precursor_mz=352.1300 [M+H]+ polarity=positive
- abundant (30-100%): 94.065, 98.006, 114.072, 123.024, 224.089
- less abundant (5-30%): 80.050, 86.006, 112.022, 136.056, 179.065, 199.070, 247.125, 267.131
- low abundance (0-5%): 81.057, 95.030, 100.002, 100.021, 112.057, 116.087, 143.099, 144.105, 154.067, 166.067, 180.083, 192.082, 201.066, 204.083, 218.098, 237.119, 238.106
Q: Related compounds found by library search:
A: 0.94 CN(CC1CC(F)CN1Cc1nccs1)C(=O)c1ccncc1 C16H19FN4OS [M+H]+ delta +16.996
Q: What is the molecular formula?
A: C17H19F2N3OS
Q: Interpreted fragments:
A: 224.089 C12H12F2NO+, 123.024 C7H4FO+, 114.072 C6H9FN+, 98.006 C4H4NS+, 94.065 C6H8N+
Q: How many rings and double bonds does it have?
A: 9
Q: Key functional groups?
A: amide; tertiary amine; benzene ring; pyrrolidine; thiazole; aryl fluoride
Q: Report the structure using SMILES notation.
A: CN(CC1CC(F)CN1Cc1nccs1)C(=O)c1ccccc1F
Q: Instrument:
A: Bruker timsTOF Pro 2
Q: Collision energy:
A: 40 eV
Q: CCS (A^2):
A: 174.6
